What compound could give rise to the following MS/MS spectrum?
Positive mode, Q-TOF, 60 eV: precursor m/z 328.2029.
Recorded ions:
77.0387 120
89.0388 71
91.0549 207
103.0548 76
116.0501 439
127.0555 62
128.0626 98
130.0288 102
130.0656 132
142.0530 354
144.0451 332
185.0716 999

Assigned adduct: [M+H]+. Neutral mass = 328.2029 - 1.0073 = 327.1956 Da.
27 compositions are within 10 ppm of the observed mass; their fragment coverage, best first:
C19H25N3O2 +2.9 ppm, 100%
C14H26ClN7 +5.5 ppm, 64%
C12H22FN9O +7.6 ppm, 52%
C14H23F2N7 -8.2 ppm, 50%
Preferred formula C19H25N3O2 -- +2.9 ppm, RDBE 9, strongest fragment support.
Sub-formulas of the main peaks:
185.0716 C11H9N2O+, loss of C8H17NO
142.0530 C9H6N2+, loss of C10H20NO2
116.0501 C8H6N+, loss of C11H20N2O2
77.0387 C6H5+, loss of C13H21N3O2; phenyl
Cleavage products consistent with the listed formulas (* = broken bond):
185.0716 *C(=O)c1cn(C)nc1-c1ccccc1
142.0530 *c1cn(*)nc1-c1ccccc1
77.0387 *c1ccccc1
Formula C19H25N3O2 - structure Cn1cc(C(=O)N2CCC(O)CC(C)(C)C2)c(-c2ccccc2)n1.
